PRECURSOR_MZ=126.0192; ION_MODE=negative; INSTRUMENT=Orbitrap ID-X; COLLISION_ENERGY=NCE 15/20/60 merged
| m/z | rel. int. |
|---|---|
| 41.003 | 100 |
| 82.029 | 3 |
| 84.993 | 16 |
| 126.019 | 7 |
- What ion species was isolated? [M-H]-
- Possible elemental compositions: C3H7F2NS (-2.0 ppm), C5H5NO3 (-3.7 ppm)
- Candidate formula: C5H5NO3
- Putative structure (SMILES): Cc1nocc1C(=O)O
